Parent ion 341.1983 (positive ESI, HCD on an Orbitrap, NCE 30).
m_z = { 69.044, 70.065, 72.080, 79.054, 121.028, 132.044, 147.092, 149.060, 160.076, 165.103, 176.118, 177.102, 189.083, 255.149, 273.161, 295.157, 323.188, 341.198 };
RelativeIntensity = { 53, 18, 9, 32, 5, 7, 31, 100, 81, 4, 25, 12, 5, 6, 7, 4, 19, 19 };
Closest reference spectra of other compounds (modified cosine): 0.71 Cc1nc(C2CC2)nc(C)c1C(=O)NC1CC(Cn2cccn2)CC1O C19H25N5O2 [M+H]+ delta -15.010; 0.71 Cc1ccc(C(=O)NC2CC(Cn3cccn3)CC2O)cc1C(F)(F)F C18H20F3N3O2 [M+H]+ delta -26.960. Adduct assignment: [M+H]+. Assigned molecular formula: C19H24N4O2. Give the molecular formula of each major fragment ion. 160.076 C10H10NO+, 79.054 C6H7+, 69.044 C3H5N2+. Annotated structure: O=C(NC1CC(Cn2cccn2)CC1O)c1ccc(C2CCC2)nc1.
